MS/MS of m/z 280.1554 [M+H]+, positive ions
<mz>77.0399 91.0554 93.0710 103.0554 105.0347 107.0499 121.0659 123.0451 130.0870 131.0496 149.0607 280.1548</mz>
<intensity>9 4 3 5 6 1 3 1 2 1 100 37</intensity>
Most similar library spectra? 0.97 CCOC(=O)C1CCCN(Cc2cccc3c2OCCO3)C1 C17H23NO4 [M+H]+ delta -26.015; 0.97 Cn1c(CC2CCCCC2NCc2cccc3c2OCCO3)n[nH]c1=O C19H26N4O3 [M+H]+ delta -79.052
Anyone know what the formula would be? C15H21NO4
Assign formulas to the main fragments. 149.0607 C9H9O2+, 105.0347 C7H5O+, 77.0399 C6H5+
Diagnostic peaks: 91.0554 = benzyl/tropylium, 77.0399 = phenyl
Present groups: alcohol, methoxy, tertiary amine, benzene ring, pyrrolidine
Compound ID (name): [(2S,4R)-1-[(2,3-dihydro-1,4-benzodioxin-5-yl)methyl]-4-methoxypyrrolidin-2-yl]methanol
Structure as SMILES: COC1CC(CO)N(Cc2cccc3c2OCCO3)C1
Instrument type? Bruker timsTOF Pro 2
Collision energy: 20/40/60 eV combined
